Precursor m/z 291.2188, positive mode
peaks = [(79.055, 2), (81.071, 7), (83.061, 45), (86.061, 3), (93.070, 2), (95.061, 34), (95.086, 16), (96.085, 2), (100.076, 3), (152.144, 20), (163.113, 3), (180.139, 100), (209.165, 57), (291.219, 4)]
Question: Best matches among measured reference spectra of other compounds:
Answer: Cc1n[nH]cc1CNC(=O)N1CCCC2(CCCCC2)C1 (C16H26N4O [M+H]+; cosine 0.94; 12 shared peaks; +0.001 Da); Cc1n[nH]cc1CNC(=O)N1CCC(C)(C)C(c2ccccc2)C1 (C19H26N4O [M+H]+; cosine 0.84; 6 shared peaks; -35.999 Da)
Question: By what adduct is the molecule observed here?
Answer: [M+H]+
Question: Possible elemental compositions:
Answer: C14H31N2O2P (-2.7 ppm), C16H26N4O (+3.0 ppm), C15H31ClN2O (-3.3 ppm), C16H34S2 (+4.6 ppm), C15H30O5 (+7.6 ppm); 8 CHNOPSFCl formulas within 10 ppm
Question: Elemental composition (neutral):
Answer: C16H26N4O
Question: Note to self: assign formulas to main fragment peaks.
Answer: 209.165 C12H21N2O+; 180.139 C11H18NO+; 152.144 C10H18N+; 95.061 C5H7N2+; 83.061 C4H7N2+
Question: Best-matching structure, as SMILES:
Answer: Cn1cc(CNC(=O)N2CCCC3(CCCCC3)C2)cn1
Question: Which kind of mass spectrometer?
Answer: Bruker timsTOF Pro 2
Question: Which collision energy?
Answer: 20/40/60 eV combined
